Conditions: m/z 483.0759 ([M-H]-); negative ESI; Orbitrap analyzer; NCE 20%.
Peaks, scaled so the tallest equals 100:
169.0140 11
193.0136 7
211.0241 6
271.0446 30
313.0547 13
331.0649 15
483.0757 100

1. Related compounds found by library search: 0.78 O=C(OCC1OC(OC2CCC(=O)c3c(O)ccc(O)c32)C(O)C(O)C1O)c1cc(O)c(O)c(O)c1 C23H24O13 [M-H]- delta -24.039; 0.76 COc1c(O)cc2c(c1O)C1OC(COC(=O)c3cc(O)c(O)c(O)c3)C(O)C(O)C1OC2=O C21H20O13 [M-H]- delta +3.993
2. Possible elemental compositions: C18H18F5N2O6P (+1.9 ppm), C20H20O14 (-4.4 ppm), C16H25ClN4O7S2 (-4.4 ppm), C15H24Cl2F6O6 (-4.6 ppm); 251 CHNOPSFCl formulas within 5 ppm
3. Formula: C20H20O14
4. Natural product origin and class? Shikimates and Phenylpropanoids / Phenolic acids (C6-C1) / Gallotannins
5. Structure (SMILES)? O=C(OCC1OC(OC(=O)c2cc(O)c(O)c(O)c2)C(O)C(O)C1O)c1cc(O)c(O)c(O)c1
6. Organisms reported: Phyllanthus emblica, Terminalia chebula, Vachellia tortilis, among others
